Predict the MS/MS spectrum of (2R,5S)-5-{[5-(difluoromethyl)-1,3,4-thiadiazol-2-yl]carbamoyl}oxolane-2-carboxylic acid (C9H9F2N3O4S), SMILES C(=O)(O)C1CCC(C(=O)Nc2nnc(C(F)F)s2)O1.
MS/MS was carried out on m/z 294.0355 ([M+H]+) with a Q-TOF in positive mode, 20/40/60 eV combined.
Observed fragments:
87.0449 33 C4H7O2+
115.0395 22 C5H7O3+
152.0097 100
202.0253 47
204.0044 8
220.0358 35
248.0310 82 C8H8F2N3O2S+
294.0362 89 C9H10F2N3O4S+
